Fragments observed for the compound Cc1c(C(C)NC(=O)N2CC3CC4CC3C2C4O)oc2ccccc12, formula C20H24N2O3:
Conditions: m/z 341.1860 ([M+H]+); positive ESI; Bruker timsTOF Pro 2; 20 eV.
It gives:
BEGIN PEAKS
341.1863, 3
209.1291, 100
183.1135, 6
166.0869, 80
159.0814, 32
END PEAKS
